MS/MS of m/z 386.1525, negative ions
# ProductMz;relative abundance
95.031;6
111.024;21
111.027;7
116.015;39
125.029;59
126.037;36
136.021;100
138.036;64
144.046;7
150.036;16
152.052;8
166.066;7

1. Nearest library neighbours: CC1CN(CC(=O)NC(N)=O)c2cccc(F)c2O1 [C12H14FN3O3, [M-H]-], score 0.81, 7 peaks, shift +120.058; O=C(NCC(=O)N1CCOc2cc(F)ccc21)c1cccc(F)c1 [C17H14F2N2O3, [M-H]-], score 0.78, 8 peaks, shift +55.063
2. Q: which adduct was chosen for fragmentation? [M-H]-
3. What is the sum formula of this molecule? C20H22FN3O4
4. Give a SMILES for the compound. O=C(CN1CCOc2cc(F)ccc21)NC1CCN(C(=O)c2ccco2)CC1
5. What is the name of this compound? 2-(7-fluoro-3,4-dihydro-2H-1,4-benzoxazin-4-yl)-N-[1-(furan-2-carbonyl)piperidin-4-yl]acetamide
6. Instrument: Bruker timsTOF Pro 2
7. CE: 60 eV
8. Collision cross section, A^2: 195.3
